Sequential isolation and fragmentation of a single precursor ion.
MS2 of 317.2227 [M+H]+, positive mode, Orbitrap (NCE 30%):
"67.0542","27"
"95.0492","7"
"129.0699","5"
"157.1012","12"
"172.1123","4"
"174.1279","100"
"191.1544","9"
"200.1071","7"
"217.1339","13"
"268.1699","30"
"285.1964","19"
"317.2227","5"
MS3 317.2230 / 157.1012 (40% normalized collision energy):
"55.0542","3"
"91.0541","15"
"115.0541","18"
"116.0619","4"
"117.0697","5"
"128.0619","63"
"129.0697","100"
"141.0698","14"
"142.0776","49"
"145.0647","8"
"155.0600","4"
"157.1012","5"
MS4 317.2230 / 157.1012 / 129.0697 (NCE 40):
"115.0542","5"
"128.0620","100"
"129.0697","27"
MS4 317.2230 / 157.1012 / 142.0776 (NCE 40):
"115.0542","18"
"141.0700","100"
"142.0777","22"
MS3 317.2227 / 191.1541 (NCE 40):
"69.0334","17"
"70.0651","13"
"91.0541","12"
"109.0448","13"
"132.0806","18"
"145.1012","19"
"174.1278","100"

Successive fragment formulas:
C19H29N2O2+, minus C7H16N2O2 gives C12H13+, minus C2H4 gives C10H9+
C19H29N2O2+, minus C7H16N2O2 gives C12H13+, minus CH3 gives C11H10+
C19H29N2O2+, minus C7H10O2 gives C12H19N2+
Q: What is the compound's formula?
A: C19H28N2O2
Q: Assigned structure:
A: C1CN(C(=O)C2CCCC2OC)CCC1(CN)c1ccccc1
